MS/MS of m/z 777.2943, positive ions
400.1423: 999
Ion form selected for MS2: [2M+Na]+
What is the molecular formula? C17H23N5O3S
Instrument: Bruker timsTOF Pro 2
CE: 20 eV
Collision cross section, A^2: 263.1
